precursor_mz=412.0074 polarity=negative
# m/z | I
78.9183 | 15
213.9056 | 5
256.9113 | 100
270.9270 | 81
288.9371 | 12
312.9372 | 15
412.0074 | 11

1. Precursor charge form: [M-H]-
2. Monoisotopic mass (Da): 413.0142
3. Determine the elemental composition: C16H17BrClN3O3
4. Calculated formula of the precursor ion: C16H16BrClN3O3-
5. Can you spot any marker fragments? 78.9183 = bromide
6. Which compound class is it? Organoheterocyclic compounds > Diazanaphthalenes > Benzodiazines
7. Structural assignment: O=C(CC1NCCCC1O)Cn1cnc2cc(Br)c(Cl)cc2c1=O
8. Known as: Halofuginone
9. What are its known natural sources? Hydrangea febrifuga
10. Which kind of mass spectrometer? Orbitrap ID-X
11. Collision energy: NCE 30%
